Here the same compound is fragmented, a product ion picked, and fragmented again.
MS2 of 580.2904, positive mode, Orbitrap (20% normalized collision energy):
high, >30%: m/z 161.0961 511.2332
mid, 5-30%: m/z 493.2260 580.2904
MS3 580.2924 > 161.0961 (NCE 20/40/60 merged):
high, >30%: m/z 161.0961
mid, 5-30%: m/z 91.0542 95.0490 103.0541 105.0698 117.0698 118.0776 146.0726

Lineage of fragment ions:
C34H38N5O4+ -(C23H25N5O3)-> C11H13O+
Q: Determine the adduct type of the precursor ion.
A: [M+H]+
Q: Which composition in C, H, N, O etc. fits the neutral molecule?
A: C34H37N5O4
Q: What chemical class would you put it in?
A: Benzene and substituted derivatives / Anilides
Q: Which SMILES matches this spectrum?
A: Cc1c(NC(=O)c2ccc(C(C)(C)C)cc2)cccc1-c1cn(C)c(=O)c(Nc2ccc(C(=O)N3CCOCC3)cc2)n1
